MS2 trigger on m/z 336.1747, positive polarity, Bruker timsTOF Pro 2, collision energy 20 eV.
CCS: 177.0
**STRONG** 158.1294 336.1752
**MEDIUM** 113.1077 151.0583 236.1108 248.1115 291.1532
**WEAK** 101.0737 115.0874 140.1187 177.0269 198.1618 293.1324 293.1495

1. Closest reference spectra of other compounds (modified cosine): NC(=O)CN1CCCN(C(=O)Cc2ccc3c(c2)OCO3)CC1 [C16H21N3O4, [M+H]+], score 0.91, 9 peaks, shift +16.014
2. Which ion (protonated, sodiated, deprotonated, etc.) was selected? [M+H]+
3. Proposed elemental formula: C17H25N3O2S
4. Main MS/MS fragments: 291.1532 C16H23N2OS+, 236.1108 C13H18NOS+, 158.1294 C7H16N3O+, 151.0583 C9H11S+, 113.1077 C6H13N2+
5. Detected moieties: amide, tertiary amine, thioether, benzene ring
6. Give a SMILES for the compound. CCC(Sc1ccccc1)C(=O)N1CCCN(CC(N)=O)CC1
7. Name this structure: 2-{4-[2-(phenylsulfanyl)butanoyl]-1,4-diazepan-1-yl}acetamide
